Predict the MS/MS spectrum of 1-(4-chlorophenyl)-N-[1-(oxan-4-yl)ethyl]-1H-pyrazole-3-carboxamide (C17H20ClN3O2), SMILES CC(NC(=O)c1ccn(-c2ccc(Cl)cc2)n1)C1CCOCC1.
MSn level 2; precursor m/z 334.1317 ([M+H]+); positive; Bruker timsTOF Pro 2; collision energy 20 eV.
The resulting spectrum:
mz,intensity
334.1330,100
248.0596,8
222.0437,76
205.0172,94
204.0328,2
113.0964,20
95.0859,9
